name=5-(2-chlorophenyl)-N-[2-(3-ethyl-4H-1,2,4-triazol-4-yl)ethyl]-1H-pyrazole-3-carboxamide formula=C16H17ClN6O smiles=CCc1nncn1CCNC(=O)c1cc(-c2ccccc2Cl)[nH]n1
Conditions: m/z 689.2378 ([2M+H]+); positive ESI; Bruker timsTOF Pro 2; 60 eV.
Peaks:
248.059,100 <C12H11ClN3O+> / 205.015,8 <C10H6ClN2O+> / 204.032,6 <C10H7ClN3+>
Collision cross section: 245.8
